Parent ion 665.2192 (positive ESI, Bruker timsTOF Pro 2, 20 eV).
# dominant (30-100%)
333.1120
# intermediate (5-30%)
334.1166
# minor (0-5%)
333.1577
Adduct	[2M+H]+
Neutral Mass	332.1055
Formula	C14H16N6O2S
Rdbe	10
